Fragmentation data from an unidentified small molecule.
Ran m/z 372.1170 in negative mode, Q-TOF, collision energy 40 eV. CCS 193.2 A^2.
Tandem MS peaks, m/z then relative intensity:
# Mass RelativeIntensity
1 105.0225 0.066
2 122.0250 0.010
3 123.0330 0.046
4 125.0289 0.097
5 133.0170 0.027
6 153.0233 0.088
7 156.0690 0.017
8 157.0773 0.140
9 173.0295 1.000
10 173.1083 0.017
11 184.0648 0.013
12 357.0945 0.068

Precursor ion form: [M-H]-
Determine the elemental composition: C19H17F2N3O3
What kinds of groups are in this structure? amide, methoxy, benzene ring, imidazole
Canonical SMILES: COc1ccc(NC(=O)c2nc(-c3ccccc3)[nH]c2C)cc1OC(F)F
